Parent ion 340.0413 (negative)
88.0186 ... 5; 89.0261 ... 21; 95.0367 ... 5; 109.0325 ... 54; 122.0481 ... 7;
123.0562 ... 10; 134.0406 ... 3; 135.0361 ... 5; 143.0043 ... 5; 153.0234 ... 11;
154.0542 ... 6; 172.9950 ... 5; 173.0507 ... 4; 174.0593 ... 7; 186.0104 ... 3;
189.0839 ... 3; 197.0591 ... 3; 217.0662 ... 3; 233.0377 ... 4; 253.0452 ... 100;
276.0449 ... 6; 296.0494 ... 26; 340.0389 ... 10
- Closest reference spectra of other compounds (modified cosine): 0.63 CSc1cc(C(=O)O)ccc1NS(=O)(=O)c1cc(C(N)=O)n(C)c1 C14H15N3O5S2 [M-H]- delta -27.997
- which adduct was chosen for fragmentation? [M-H]-
- what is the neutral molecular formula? C13H12FN3O5S
- Top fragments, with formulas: 296.0494 C12H11FN3O3S-; 253.0452 C11H10FN2O2S-; 123.0562 C6H7N2O-
- What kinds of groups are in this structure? carboxylic acid; amide; aniline nitrogen; sulfonamide; benzene ring; aryl fluoride
- SMILES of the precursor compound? C(=O)(O)c1ccc(NS(=O)(=O)c2cc(C(N)=O)n(C)c2)cc1F
- Instrument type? Bruker timsTOF Pro 2
- Energy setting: 40 eV
- CCS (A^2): 184.5
